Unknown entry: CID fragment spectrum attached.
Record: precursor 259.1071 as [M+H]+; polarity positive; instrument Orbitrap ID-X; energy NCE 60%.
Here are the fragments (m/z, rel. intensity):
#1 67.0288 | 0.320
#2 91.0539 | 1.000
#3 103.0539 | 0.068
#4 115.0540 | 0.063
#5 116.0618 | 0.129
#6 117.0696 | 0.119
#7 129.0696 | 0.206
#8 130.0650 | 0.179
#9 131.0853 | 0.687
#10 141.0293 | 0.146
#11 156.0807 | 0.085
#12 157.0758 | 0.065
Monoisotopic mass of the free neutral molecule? 258.1004. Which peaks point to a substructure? 91.0539 = benzyl/tropylium. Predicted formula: C14H14N2O3. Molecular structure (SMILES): O=C(O)c1coc(N2CCC(c3ccccc3)C2)n1.
